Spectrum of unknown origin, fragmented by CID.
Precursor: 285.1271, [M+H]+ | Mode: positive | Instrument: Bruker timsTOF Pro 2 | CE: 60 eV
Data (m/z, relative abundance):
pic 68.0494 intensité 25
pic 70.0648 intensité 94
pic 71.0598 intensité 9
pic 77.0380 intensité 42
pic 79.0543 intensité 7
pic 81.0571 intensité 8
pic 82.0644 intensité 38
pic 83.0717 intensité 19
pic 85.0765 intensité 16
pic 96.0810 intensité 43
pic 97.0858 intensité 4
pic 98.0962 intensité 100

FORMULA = C13H20N2O3S
GROUPS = methoxy, tertiary amine, sulfonamide, benzene ring, piperidine
SMILES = COc1ccccc1S(=O)(=O)NC1CCN(C)CC1
